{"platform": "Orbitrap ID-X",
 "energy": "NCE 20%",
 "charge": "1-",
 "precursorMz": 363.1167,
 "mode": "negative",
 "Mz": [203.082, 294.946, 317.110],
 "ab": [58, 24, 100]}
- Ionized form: [M+HCOO]-
- Neutral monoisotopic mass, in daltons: 318.1180
- What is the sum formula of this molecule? C17H16F2N2O2
- What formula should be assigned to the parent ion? C18H17F2N2O4-
- Assign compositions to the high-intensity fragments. 317.110 C17H15F2N2O2-; 203.082 C11H11N2O2-
